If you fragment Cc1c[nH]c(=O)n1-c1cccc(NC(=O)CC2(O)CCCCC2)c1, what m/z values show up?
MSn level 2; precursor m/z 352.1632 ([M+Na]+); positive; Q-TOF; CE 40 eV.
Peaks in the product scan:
| m/z | rel. int. | ion |
|---|---|---|
| 352.162 | 600 | C18H23N3NaO3+ |
| 335.161 | 29 | C18H22N3NaO2+ |
| 334.153 | 290 | C18H21N3NaO2+ |
| 306.159 | 22 | C17H21N3NaO+ |
| 255.089 | 25 |  |
| 254.096 | 185 |  |
| 254.090 | 323 | C12H13N3NaO2+ |
| 239.060 | 53 |  |
| 238.061 | 240 | C13H8N3O2+ |
| 238.056 | 69 |  |
| 212.081 | 999 | C10H11N3NaO+ |
| 176.121 | 21 |  |
| 161.095 | 23 |  |
| 138.068 | 21 |  |
Ion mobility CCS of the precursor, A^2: 187.0
